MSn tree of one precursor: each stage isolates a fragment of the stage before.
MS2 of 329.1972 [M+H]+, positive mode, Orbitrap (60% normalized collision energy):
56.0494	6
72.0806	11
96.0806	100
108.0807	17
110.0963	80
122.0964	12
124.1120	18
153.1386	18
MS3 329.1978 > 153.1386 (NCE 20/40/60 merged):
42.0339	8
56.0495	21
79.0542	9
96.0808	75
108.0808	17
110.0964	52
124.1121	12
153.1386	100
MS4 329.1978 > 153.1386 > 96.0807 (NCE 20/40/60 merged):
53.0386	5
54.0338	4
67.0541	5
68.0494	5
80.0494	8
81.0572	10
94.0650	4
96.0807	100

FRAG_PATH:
C18H25N4O2+ -(C9H8N2O2)-> C9H17N2+ -(C3H7N)-> C6H10N+
- Give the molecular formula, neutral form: C18H24N4O2
- Which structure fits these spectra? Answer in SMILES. COc1ccc(-c2noc(C(C)N3CCC4(CCNC4)C3)n2)cc1
